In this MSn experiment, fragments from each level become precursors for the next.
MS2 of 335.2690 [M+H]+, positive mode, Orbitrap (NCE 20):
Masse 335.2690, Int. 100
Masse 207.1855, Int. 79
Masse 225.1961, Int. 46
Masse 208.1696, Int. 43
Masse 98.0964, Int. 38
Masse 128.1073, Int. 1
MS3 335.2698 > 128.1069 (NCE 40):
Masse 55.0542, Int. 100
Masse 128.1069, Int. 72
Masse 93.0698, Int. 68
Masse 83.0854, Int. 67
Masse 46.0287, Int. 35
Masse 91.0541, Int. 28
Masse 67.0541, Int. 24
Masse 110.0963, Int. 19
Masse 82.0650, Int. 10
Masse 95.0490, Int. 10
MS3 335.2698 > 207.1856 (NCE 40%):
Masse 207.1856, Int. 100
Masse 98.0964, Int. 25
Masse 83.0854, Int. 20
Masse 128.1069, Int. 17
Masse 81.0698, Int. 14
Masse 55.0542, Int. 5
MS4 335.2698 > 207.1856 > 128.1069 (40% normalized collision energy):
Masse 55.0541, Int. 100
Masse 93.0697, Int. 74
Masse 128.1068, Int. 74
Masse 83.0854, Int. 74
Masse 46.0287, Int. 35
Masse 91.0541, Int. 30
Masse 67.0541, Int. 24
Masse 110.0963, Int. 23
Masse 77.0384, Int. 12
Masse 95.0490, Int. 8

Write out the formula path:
C20H35N2O2+ -(C13H21NO)-> C7H14NO+
C20H35N2O2+ -(C7H12O2)-> C13H23N2+
1. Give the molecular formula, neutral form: C20H34N2O2
2. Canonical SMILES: O=C(NC1CCCCC1NC(=O)C1CCCCC1)C1CCCCC1
